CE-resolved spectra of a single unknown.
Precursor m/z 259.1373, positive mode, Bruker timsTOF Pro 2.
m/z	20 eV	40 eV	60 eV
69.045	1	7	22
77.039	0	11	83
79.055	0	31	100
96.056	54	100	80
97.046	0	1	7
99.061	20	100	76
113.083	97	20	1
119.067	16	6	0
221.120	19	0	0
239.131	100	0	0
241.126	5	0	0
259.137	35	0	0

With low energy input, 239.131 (C11H16FN4O+) is the prominent product ion; with high energy input, 79.055 (C6H7+) is.
1. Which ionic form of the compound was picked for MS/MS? [M+H]+
2. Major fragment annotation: 239.131 C11H16FN4O+, 221.120 C11H14FN4+, 119.067 C6H9F2+, 113.083 C4H9N4+, 99.061 C6H8F+, 96.056 C4H6N3+, 79.055 C6H7+, 77.039 C6H5+
3. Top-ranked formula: C11H16F2N4O
4. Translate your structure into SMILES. Cn1cnc(CNC(=O)C2CCC(F)(F)CC2)n1
